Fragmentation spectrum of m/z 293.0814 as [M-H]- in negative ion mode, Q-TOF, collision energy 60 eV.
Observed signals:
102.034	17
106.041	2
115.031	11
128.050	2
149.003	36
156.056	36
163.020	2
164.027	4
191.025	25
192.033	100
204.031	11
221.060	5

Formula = C13H15ClN4O2
Smiles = c1(-c2n[nH]c(CCNC(=O)COC)n2)ccc(Cl)cc1
